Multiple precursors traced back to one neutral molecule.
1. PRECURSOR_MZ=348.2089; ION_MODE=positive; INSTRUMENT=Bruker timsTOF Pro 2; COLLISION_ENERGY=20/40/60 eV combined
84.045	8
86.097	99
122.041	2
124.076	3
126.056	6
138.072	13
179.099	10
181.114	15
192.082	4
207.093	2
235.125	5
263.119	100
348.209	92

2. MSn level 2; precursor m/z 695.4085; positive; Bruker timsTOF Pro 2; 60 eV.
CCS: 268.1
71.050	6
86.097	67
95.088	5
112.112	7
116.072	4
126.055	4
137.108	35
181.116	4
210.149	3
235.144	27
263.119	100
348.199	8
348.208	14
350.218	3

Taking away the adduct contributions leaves 347.2016 from 348.2089 as [M+H]+, 347.2006 from 695.4085 as [2M+H]+.
formula	C19H26FN3O2
fragments	from the [M+H]+ precursor, 263.119 C14H16FN2O2+; 181.114 C10H14FN2+; 179.099 C10H12FN2+; 138.072 C8H9FN+; 86.097 C5H12N+
smiles	C(C(C)C)N1CC(C(=O)N2CCN(c3ccccc3F)CC2)CC1=O
name	4-[4-(2-fluorophenyl)piperazine-1-carbonyl]-1-(2-methylpropyl)pyrrolidin-2-one
